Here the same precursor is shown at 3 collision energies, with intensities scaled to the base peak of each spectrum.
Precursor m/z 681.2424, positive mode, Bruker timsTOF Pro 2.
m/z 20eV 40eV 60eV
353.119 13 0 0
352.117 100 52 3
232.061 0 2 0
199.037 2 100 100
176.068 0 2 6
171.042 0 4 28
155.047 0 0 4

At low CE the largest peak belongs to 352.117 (C18H19NNaO5+); by high CE, 199.037 (C10H8NaO3+) is largest.
adduct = [2M+Na]+
fragments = 352.117 C18H19NNaO5+, 199.037 C10H8NaO3+, 171.042 C9H8NaO2+
formula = C18H19NO5
smiles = CCc1oc(C(=O)NC(C(=O)O)c2ccc3c(c2)CCO3)cc1C
